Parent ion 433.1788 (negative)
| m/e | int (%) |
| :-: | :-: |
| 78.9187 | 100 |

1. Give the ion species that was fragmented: [M+Cl]-
2. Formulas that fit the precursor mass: C24H30O5 (+0.2 ppm), C16H34N2O7S (+1.8 ppm), C14H31FN6O4S (-4.4 ppm); 36 CHNOPSFCl formulas within 5 ppm
3. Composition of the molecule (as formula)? C24H30O5
4. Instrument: Orbitrap ID-X
5. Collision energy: 60% (normalized)
